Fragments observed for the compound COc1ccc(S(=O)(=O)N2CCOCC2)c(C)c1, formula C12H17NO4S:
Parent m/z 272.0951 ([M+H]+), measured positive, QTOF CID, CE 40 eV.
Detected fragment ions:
65.039(30), 77.039(287) C6H5+, 86.060(31) C4H8NO+, 91.054(640) C7H7+, 106.041(98) C7H6O+, 109.065(23) C7H9O+, 121.065(999) C8H9O+, 137.060(169)
CCS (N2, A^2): 155.1
